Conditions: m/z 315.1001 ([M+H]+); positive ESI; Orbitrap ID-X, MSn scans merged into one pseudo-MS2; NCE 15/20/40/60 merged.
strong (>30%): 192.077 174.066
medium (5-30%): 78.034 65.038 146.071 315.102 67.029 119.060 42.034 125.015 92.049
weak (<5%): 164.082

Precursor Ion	C16H16ClN4O+
Fragments	174.066 C9H8N3O+; 146.071 C8H8N3+; 125.015 C7H6Cl+; 42.034 C2H4N+
Diagnostic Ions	125.015 = chlorobenzyl
Formula	C16H15ClN4O
Groups	amide; benzene ring; pyrazole; pyrimidine; aryl chloride
Smiles	Cc1cc(C)n2ncc(C(=O)NCc3ccc(Cl)cc3)c2n1
